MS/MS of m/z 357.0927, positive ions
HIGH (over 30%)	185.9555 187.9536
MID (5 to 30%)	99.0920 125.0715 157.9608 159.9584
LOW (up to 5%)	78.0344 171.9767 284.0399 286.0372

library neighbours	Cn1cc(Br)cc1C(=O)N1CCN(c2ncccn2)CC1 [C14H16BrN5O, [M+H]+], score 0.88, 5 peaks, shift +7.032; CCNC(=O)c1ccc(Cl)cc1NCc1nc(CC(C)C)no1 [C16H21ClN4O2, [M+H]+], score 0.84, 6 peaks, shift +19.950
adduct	[M+H]+
formula	C14H21BrN4O2
fragments	185.9555 C6H5BrNO+, 157.9608 C5H5BrN+, 99.0920 C5H11N2+
groups	amide, tertiary amine, piperazine, aryl bromide
smiles	CCNC(=O)CN1CCN(C(=O)c2cc(Br)cn2C)CC1
name	2-[4-(4-bromo-1-methyl-1H-pyrrole-2-carbonyl)piperazin-1-yl]-N-ethylacetamide
instrument	Bruker timsTOF Pro 2
collision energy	40 eV
ccs	184.3
